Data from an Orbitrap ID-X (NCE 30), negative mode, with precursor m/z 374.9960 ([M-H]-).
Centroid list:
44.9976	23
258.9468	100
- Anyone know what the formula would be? C11H13IN4O3
- What's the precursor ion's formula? C11H12IN4O3-
- Notes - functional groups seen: alcohol, pyrimidine
- Putative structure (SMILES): Nc1ncnc2c1c(I)cn2C1CC(O)C(CO)O1
